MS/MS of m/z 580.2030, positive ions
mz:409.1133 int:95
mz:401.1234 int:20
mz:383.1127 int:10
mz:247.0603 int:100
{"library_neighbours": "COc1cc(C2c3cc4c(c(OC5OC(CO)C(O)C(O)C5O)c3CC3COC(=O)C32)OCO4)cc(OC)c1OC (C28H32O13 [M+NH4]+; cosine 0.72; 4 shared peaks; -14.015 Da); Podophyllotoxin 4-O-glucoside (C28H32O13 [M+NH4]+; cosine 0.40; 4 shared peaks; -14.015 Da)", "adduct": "[M+NH4]+", "formula": "C27H30O13", "fragments": "409.1133 C19H21O10+; 401.1234 C21H21O8+; 383.1127 C21H19O7+; 247.0603 C13H11O5+", "np_class": "Shikimates and Phenylpropanoids; Lignans; Arylnaphthalene and aryltetralin lignans", "groups": "lactone; phenol; alcohol; methoxy; glycoside; benzene ring", "smiles": "COc1cc(C2c3cc4c(c(OC5OC(CO)C(O)C(O)C5O)c3CC3COC(=O)C32)OCO4)cc(OC)c1O", "name": "alpha-peltatin-beta-D-glucoside", "reported_from": "Podophyllum peltatum", "instrument": "Orbitrap ID-X", "collision_energy": "NCE 15"}
